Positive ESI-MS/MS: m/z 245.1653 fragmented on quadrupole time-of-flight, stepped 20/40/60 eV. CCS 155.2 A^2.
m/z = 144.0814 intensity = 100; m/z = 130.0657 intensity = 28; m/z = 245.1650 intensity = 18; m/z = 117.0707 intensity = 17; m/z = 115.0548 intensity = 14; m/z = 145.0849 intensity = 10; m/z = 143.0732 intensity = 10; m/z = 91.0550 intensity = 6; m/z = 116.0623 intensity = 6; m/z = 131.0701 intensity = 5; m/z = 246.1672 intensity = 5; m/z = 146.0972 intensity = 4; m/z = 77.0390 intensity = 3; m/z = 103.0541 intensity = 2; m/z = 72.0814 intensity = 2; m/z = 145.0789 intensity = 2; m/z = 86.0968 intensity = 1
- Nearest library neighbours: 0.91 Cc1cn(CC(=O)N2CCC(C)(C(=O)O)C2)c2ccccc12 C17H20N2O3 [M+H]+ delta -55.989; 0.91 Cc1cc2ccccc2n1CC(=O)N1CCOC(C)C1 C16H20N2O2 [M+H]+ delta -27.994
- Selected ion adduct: [M+H-CH3OH]+
- Which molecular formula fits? C16H24N2O2
- DBE: 6
- Top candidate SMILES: c12ccccc1N(CC(=O)N(CC)CC)CC(OC)C2
